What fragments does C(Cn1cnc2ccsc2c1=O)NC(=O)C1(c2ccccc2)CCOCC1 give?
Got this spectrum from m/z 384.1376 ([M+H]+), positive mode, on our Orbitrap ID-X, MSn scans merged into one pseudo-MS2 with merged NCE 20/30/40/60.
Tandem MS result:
# major, > 30 %
91.054 [C7H7+] 161.096 [C11H13O+] 232.133 [C14H18NO2+]
# moderate, 5–30 %
64.018 65.038 [C5H5+] 103.054 [C8H7+] 105.070 [C8H9+] 117.070 [C9H9+] 128.062 [C10H8+] 131.085 [C10H11+] 135.001 [C6H3N2S+] 143.085 [C11H11+] 179.027 [C8H7N2OS+] 196.054 [C8H10N3OS+] 384.138 [C20H22N3O3S+]
# minor, ≤ 5 %
115.054 [C9H7+]
